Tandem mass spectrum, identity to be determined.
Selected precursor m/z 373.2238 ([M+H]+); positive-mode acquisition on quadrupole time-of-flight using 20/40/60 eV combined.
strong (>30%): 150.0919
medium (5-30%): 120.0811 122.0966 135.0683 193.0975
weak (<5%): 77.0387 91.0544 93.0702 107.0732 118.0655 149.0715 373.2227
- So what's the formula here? C20H28N4O3
- Please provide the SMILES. CN(Cc1c(C)cc(C)nc1OC)C(=O)c1nn(C)c2c1CC(C)OC2C
